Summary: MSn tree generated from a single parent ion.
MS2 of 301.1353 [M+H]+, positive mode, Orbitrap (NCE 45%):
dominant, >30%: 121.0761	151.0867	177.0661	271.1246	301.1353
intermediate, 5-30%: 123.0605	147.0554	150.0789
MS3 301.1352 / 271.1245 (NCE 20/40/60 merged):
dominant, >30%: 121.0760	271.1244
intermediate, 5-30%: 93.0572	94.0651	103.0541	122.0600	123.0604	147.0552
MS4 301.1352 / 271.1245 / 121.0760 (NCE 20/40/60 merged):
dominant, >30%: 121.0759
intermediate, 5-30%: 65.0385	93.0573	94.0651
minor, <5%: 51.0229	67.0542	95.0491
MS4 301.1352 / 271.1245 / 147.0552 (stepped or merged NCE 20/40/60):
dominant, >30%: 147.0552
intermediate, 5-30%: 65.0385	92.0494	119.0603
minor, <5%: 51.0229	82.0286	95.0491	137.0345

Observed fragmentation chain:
C17H18FN2O2+, minus CH2O gives C16H16FN2O+, minus C9H7FO gives C7H9N2+
C17H18FN2O2+, minus CH2O gives C16H16FN2O+, minus C8H9F gives C8H7N2O+
1. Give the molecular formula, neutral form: C17H17FN2O2
2. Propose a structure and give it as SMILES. CC(C(=O)Nc1cnc2c(c1)COCC2)c1cccc(F)c1
